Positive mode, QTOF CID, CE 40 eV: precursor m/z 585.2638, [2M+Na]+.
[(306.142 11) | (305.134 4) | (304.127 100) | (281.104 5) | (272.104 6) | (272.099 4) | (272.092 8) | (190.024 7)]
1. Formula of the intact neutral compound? C13H19N3O4
2. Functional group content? carboxylic acid; amide; methoxy; pyrazole
3. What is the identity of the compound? 2-[3-(1-methoxycyclohexaneamido)-1H-pyrazol-1-yl]acetic acid
4. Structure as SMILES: COC1(C(=O)Nc2ccn(CC(=O)O)n2)CCCCC1
